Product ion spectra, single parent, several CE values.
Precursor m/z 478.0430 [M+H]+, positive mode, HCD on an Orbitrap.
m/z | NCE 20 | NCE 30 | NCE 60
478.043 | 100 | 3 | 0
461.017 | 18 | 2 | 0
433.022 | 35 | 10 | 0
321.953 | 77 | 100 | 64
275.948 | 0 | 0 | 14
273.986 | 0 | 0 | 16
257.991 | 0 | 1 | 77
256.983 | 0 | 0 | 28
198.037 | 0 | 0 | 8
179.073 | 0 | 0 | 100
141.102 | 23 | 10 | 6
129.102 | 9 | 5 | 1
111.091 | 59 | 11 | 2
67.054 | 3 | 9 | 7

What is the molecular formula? C20H20BrN3O4S. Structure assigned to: 1-[(9-BROMO-5,5-DIOXIDO-6H-DIBENZO[C,E][1,2]THIAZIN-6-YL)ACETYL]-4-PIPERIDINECARBOXAMIDE. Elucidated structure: c1cccc2c1-c1cc(Br)ccc1N(CC(=O)N1CCC(C(N)=O)CC1)S2(=O)=O.
